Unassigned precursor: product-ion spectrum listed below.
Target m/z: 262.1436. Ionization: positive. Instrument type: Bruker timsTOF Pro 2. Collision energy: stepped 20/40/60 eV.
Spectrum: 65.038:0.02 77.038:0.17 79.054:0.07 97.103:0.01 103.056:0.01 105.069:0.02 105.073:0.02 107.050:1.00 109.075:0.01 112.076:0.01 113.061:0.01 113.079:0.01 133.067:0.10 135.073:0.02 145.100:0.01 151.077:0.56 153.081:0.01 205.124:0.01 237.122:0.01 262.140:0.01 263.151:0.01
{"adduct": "[M+H-H2O]+", "formula": "C15H21NO4", "smiles": "CC(O)(C(=O)NCc1ccc(OCCO)cc1)C1CC1"}
